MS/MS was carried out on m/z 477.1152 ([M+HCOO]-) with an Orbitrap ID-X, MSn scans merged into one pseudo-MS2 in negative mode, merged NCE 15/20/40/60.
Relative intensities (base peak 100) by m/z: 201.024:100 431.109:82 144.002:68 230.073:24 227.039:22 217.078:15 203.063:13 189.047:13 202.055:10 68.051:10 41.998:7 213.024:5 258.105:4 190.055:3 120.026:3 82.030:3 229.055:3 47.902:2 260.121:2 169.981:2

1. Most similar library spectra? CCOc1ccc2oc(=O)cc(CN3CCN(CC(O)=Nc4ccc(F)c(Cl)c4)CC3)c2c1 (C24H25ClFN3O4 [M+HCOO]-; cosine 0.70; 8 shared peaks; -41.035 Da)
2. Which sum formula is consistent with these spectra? C21H19ClF2N4O2
3. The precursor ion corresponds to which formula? C22H20ClF2N4O4-
4. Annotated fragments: 431.109 C21H18ClF2N4O2-; 201.024 C8H7ClFN2O-; 144.002 C6H4ClFN-
5. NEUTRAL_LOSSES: CH2O2 (formic acid from the adduct) to 431.109
6. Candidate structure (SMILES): O=C(CN1CCC2(CC1)N=C(c1cccc(F)c1)C(=O)N2)Nc1ccc(F)c(Cl)c1
